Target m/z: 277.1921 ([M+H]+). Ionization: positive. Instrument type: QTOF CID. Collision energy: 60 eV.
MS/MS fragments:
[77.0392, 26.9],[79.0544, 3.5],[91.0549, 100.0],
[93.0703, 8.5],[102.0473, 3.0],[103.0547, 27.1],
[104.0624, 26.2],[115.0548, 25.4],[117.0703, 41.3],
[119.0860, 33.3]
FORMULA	C16H24N2O2
SMILES	CCc1ccccc1CN1CCCC1(COC)C(N)=O
